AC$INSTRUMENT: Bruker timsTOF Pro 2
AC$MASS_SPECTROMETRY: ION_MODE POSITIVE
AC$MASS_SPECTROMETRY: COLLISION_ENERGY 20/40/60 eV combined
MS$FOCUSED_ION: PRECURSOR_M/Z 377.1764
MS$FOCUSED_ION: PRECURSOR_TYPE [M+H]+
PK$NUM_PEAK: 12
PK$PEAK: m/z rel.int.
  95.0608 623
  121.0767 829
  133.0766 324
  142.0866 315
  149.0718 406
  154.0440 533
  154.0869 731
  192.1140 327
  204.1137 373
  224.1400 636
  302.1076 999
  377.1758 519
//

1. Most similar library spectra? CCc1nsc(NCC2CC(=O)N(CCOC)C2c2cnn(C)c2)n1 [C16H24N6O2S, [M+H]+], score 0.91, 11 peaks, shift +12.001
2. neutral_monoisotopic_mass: 376.1681
3. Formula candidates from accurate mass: C15H31Cl2FN2O3 (-1.2 ppm), C17H24N6O2S (+2.6 ppm), C17H26F6S (+8.5 ppm), C12H29ClN4O7 (-8.9 ppm); 90 CHNOPSFCl formulas within 10 ppm
4. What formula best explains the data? C17H24N6O2S
5. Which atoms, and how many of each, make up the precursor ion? C17H25N6O2S+
6. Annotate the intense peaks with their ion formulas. 302.1076 C14H16N5OS+, 154.0869 C8H12NO2+, 121.0767 C7H9N2+
7. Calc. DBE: 9
8. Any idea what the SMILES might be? COCCN1C(=O)CC(CNc2nc(C3CC3)ns2)C1c1cnn(C)c1
